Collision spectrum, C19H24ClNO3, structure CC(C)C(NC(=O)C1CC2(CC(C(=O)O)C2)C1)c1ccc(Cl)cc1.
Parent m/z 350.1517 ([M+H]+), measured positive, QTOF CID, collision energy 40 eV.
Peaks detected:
> 30 %	125.016 [C7H6Cl+]
5–30 %	167.062 [C10H12Cl+], 139.031
≤ 5 %	95.086 [C7H11+], 93.070 [C7H9+]
